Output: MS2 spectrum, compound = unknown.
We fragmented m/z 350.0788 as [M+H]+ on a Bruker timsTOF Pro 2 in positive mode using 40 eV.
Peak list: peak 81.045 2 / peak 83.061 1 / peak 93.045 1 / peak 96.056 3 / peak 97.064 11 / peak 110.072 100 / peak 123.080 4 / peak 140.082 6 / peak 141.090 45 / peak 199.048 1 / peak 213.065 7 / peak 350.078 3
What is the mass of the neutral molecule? 349.0708. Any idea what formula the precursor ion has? C13H15F3N3O3S+. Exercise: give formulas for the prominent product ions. 140.082 C6H10N3O+. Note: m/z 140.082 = C6H10N3O+. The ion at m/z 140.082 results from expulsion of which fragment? C7H5F3O2S. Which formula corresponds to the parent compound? C13H14F3N3O3S. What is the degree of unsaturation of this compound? 7. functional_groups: alcohol; sulfonamide; benzene ring; pyrazole; trifluoromethyl. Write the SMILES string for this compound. Cc1cc(NS(=O)(=O)c2ccc(C(F)(F)F)cc2)nn1CCO.
